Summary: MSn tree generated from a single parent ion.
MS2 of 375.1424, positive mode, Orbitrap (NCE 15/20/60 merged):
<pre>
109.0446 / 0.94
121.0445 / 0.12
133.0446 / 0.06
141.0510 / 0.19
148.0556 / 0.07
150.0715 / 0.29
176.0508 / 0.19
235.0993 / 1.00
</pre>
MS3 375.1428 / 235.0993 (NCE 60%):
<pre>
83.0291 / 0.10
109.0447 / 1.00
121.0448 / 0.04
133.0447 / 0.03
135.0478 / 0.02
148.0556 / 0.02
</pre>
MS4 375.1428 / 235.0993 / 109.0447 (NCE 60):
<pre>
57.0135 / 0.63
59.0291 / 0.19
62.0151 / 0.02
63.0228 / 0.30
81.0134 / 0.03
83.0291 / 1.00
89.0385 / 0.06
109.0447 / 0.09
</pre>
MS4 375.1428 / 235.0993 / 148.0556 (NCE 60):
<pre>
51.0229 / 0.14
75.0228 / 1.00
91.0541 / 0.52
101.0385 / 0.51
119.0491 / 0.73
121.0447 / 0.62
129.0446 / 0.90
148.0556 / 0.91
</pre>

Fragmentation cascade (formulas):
C19H18F3N4O+, minus C8H6F2 gives C11H12FN4O+, minus C4H6N4O gives C7H6F+
C19H18F3N4O+, minus C8H6F2 gives C11H12FN4O+, minus C2H5N3O gives C9H7FN+
ADDUCT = [M+H]+
FORMULA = C19H17F3N4O
SMILES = CC(c1ccc(F)c(F)c1)N(C)C(=O)c1cn(Cc2cccc(F)c2)nn1
